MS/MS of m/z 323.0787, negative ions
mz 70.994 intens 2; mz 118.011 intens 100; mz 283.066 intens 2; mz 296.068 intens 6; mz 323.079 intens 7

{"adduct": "[M-H]-", "formula": "C14H14F2N4OS", "fragments": "118.011 C4H2F2NO-", "smiles": "CCc1cc2c(NCc3cc(C(F)F)on3)nc(C)nc2s1", "instrument": "Bruker timsTOF Pro 2", "collision_energy": "stepped 20/40/60 eV", "ccs": "176.0"}
